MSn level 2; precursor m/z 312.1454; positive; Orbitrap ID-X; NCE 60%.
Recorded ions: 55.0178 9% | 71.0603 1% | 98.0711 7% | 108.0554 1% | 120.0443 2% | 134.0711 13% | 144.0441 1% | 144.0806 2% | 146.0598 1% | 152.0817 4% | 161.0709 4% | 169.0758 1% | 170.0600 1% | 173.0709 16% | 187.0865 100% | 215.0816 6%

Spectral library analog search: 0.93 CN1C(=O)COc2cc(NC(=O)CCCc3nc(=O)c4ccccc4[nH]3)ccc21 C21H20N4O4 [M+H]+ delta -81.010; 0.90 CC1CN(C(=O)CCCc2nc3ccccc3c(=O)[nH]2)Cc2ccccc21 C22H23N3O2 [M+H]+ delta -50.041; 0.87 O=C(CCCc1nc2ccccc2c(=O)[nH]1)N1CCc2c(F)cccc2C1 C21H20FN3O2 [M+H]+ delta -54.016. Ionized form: [M+H]+. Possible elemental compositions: C16H17N5O2 (-0.3 ppm), C16H25NOS2 (+1.2 ppm), C13H21ClF3N3 (+1.7 ppm), C13H18FN5O3 (-4.0 ppm); 14 CHNOPSFCl formulas within 5 ppm. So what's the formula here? C16H17N5O2. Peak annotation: 187.0865 C11H11N2O+, 173.0709 C10H9N2O+, 134.0711 C7H8N3+, 98.0711 C4H8N3+, 55.0178 C3H3O+. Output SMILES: Cn1cc(NC(=O)CCCc2nc(=O)c3ccccc3[nH]2)cn1.
